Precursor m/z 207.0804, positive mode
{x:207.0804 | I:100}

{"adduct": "[M+H-H2O]+", "formula": "C15H12O2", "instrument": "Orbitrap ID-X", "collision_energy": "20% (normalized)"}
